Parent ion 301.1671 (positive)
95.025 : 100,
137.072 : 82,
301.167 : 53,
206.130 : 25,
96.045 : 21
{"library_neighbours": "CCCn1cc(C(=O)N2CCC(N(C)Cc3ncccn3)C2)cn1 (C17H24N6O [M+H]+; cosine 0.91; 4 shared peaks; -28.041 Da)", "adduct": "[M+H]+", "formula": "C16H20N4O2", "fragments": "206.130 C11H16N3O+; 137.072 C7H9N2O+; 96.045 C5H6NO+; 95.025 C4H3N2O+", "smiles": "CC(C)n1ccc(C(=O)N2CCC(Oc3cccnc3)C2)n1", "instrument": "Bruker timsTOF Pro 2", "collision_energy": "stepped 20/40/60 eV"}
